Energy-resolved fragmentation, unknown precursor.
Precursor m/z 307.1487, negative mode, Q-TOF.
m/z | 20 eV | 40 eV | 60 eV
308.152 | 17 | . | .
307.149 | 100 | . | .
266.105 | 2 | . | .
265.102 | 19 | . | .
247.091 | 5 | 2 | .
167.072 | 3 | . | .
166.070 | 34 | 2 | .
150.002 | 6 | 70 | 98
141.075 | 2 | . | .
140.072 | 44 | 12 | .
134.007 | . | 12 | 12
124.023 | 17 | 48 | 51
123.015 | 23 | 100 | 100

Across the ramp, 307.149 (C16H23N2O2S-) is the base peak at the low end and 123.015 (C6H5NS-) at the high end.
Precursor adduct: [M-H]-
Molecular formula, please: C16H24N2O2S
Substance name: 2,2-dimethyl-N-({[2-(propan-2-ylsulfanyl)phenyl]carbamoyl}methyl)propanamide
Structure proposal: CC(C)(C)C(=O)NCC(=O)Nc1ccccc1SC(C)C
